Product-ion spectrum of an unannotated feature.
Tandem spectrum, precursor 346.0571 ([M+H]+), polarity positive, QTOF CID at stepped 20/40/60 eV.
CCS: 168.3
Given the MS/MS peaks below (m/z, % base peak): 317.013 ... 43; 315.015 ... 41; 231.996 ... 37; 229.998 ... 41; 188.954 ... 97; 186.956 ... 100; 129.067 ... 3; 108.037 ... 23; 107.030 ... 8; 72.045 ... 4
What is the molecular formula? C13H17BrFN3O2. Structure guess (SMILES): CNC(=O)NC(=O)CCN(C)Cc1cc(Br)ccc1F.
